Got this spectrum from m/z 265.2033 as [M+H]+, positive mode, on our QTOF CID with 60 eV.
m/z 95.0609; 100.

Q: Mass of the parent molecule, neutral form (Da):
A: 264.1950
Q: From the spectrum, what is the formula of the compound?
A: C14H24N4O
Q: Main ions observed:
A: 95.0609 C5H7N2+
Q: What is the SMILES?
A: Cn1cc(CNC(CC(N)=O)C2CCCCC2)cn1
Q: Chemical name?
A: 3-cyclohexyl-3-{[(1-methyl-1H-pyrazol-4-yl)methyl]amino}propanamide
